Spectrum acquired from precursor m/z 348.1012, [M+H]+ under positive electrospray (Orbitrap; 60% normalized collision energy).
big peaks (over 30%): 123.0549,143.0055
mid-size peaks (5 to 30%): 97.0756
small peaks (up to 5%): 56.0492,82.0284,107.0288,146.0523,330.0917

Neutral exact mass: 347.0949
Q: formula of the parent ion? C16H16ClFN5O+
Key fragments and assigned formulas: 330.0917 C16H14ClFN5+; 143.0055 C7H5ClF+; 123.0549 C6H7N2O+; 97.0756 C5H9N2+
Q: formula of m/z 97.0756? C5H9N2+
Which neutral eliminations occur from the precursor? H2O (water) to 330.0917
Composition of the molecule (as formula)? C16H15ClFN5O
RDBE: 11
Can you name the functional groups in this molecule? amide, benzene ring, pyrazole, aryl fluoride, aryl chloride
Elucidated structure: n1(C)cc(C(=O)Nc2ccn(Cc3c(F)cccc3Cl)n2)c(C)n1
